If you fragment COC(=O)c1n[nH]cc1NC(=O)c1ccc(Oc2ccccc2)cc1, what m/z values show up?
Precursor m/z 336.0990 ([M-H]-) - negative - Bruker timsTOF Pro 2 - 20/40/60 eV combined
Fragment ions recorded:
major: 304.072 [C17H10N3O3-]
moderate: 172.040	194.060 [C13H8NO-]	248.071	336.100 [C18H14N3O4-]
minor: 118.030 [C7H4NO-]
